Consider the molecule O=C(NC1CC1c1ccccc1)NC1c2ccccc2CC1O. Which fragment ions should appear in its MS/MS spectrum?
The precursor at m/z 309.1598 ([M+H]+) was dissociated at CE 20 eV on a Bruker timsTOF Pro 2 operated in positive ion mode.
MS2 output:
Peak  m/z (Th)  rel_int
1  177.103  22
2  150.092  5
3  134.097  100
4  133.065  50
5  117.070  21
6  91.055  6
7  73.039  2
